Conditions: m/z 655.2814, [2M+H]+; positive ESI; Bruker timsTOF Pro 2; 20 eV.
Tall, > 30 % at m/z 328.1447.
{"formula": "C13H21N5O3S", "rdbe": "6"}
